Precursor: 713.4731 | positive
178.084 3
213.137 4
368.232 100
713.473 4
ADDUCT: [2M+Na]+
NEUTRAL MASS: 345.2416
FORMULA: C20H31N3O2
FRAGMENTS: 368.232 C20H31N3NaO2+, 213.137 C12H18N2Na+, 178.084 C8H13NNaO2+
GROUPS: methoxy, aniline nitrogen, urea, benzene ring, piperidine
SMILES: COC1CCCCC1NC(=O)N1CCC(N(C)c2ccccc2)CC1
INSTRUMENT: Bruker timsTOF Pro 2
COLLISION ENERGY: 20/40/60 eV combined
CCS: 276.9
